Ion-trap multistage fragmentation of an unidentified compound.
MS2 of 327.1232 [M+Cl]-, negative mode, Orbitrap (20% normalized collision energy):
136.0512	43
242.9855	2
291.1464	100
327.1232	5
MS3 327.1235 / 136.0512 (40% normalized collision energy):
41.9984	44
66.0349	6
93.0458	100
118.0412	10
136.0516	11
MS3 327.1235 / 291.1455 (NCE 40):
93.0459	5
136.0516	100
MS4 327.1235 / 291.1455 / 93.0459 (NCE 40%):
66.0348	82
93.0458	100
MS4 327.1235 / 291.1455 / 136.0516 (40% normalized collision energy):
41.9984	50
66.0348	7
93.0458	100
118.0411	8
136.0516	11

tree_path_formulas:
C14H20ClN4O3-, minus C8H14ClNO2 gives C6H6N3O-
C14H20ClN4O3-, minus ClH gives C14H19N4O3-, minus C9H14N2O3 gives C5H5N2-
C14H20ClN4O3-, minus ClH gives C14H19N4O3-, minus C8H13NO2 gives C6H6N3O-
What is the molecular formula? C14H20N4O3
Top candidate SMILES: CC1(C)CC(NC(=O)Nc2ccc(C(N)=O)nc2)CCO1
